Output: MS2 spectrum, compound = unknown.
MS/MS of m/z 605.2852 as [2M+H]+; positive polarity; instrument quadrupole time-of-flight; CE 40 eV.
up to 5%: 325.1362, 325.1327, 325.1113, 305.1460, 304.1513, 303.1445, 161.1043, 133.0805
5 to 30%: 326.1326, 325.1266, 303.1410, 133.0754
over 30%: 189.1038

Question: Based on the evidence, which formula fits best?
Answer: C15H18N4O3
Question: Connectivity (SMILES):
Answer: COCc1noc(CN2CC(C)C(=O)Nc3ccccc32)n1
